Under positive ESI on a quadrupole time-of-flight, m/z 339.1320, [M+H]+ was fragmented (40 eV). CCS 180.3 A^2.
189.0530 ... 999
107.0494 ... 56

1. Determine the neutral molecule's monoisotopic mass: 338.1242
2. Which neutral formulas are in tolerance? C17H17F3N2O2 (+1.5 ppm), C15H22N4OS2 (+3.6 ppm), C10H20FN6O4P (-6.0 ppm), C11H20ClFN6O3 (-6.6 ppm), C15H16F6N2 (+8.7 ppm); 71 CHNOPSFCl formulas within 10 ppm
3. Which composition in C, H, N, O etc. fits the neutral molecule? C17H17F3N2O2
4. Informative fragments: 107.0494 = hydroxybenzyl
5. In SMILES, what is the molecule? NC(=O)C(NCc1ccc(OCC(F)(F)F)cc1)c1ccccc1
